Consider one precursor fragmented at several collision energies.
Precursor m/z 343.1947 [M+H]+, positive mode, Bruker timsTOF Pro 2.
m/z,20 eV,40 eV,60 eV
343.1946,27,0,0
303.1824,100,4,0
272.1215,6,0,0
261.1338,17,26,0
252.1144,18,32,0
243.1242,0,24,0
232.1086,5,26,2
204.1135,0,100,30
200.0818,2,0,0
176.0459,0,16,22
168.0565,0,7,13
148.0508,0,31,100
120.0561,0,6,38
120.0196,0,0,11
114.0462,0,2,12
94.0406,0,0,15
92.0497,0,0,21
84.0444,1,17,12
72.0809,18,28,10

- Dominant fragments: 303.1824 C16H23N4O2+; 261.1338 C13H17N4O2+; 252.1144 C12H15FN3O2+; 232.1086 C12H14N3O2+; 204.1135 C11H14N3O+; 168.0565 C7H7FN3O+; 114.0462 C4H5FN3+; 92.0497 C6H6N+
- MolecularFormula: C16H24F2N4O2
- Connectivity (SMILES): CC(C)Cn1cc(NC(=O)C2CC(=O)N(C(C)C)C2)c(C(F)F)n1
